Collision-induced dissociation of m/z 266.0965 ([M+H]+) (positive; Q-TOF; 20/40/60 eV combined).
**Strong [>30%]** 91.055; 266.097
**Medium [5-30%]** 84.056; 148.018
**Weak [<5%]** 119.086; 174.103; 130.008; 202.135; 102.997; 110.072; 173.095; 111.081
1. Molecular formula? C12H15N3O2S
2. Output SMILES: C(CCc1ccccc1)S(=O)(=O)c1nncn1C
